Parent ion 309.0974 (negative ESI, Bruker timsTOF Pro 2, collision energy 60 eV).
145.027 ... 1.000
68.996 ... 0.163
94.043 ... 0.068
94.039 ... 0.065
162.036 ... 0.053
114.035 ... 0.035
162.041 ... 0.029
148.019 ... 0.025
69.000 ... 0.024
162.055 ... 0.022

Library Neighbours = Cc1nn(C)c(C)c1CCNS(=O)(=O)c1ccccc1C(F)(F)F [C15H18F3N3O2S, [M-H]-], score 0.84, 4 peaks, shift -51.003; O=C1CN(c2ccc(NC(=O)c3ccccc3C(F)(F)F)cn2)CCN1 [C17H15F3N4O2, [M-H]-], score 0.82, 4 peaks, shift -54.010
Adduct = [M-H]-
Formula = C14H13F3N4O
Precursor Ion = C14H12F3N4O-
Fragments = 162.036 C9H5FNO-; 145.027 C7H4F3-; 114.035 C8H4N-; 68.996 CF3-
Groups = amide; benzene ring; trifluoromethyl
Smiles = O=C(NCCNc1cnccn1)c1ccccc1C(F)(F)F
